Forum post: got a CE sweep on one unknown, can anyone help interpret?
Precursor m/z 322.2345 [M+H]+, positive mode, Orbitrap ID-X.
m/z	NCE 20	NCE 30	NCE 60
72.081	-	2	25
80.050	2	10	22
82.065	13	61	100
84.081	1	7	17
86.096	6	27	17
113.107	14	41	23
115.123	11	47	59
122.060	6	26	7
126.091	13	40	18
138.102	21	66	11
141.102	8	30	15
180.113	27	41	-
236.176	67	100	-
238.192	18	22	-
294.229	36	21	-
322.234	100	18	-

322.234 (C15H28N7O+) dominates at low energy and 82.065 (C5H8N+) at high energy.
MS2 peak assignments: 238.192 C13H24N3O+, 236.176 C13H22N3O+, 141.102 C7H13N2O+, 126.091 C7H12NO+, 122.060 C7H8NO+, 115.123 C6H15N2+, 113.107 C6H13N2+, 86.096 C5H12N+. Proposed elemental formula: C15H27N7O. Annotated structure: CCN1CCN(C(=O)CC2CCN(c3nnnn3C)CC2)CC1.
